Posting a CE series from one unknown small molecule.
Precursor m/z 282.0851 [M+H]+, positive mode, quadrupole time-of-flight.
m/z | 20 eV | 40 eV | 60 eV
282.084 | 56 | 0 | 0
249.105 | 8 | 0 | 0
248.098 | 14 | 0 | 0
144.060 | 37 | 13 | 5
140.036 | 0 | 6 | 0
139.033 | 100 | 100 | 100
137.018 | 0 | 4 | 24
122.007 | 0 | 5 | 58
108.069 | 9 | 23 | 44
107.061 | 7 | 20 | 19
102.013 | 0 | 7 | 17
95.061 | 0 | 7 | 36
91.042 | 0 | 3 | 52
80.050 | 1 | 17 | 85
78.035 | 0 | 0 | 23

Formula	C11H15N5S2
Smiles	CCCNc1nnc(SCc2cccc(N)n2)s1
